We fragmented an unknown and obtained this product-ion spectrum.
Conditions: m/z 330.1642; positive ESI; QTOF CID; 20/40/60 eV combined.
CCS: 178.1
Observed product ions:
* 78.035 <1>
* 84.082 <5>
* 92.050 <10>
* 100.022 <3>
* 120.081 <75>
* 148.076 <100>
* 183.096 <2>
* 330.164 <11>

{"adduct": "[M+H]+", "formula": "C18H23N3OS", "smiles": "Cc1csc(C2CCCCN2C(=O)CCCc2ccccn2)n1"}
